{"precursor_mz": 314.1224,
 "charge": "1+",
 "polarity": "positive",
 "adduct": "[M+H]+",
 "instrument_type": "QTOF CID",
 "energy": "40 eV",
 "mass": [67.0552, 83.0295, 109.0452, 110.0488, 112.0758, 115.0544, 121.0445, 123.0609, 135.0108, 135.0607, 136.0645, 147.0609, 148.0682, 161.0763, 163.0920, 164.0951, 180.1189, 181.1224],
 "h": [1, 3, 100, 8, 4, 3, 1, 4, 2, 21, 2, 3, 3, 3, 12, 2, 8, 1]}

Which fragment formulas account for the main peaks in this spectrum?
180.1189 C11H15FN+; 163.0920 C11H12F+; 135.0607 C9H8F+; 112.0758 C6H10NO+; 109.0452 C7H6F+
How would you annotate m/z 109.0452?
C7H6F+
Diagnostic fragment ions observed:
109.0452 = fluorobenzyl
Deduce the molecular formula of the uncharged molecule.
C15H20FNO3S
Elucidated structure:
CCS(=O)(=O)CC(=O)N1CCCC1Cc1ccc(F)cc1
Library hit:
2-(ethanesulfonyl)-1-{2-[(4-fluorophenyl)methyl]pyrrolidin-1-yl}ethan-1-one
